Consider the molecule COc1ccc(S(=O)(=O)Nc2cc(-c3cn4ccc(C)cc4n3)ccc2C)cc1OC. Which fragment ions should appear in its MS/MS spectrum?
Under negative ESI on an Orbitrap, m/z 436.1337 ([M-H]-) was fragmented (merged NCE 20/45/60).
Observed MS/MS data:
63.962 74 O2S-
95.014 61
109.029 44
122.037 76
123.009 56
123.045 142 C7H7O2-
138.032 220
156.996 41 C6H5O3S-
185.998 152
201.022 655 C8H9O4S-
272.120 37
314.129 68
315.113 81
324.114 174
342.124 685
356.140 57
357.147 269
406.086 48 C21H16N3O4S-
420.102 49 C22H18N3O4S-
436.134 999 C23H22N3O4S-
